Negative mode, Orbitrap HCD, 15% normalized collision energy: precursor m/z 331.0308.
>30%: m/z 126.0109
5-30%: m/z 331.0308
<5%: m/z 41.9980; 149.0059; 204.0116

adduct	[M-H]-
formula	C16H13ClN2O2S
fragments	204.0116 C10H6NO2S-
smiles	O=C(NCc1cc(-c2ccco2)cs1)Nc1ccccc1Cl
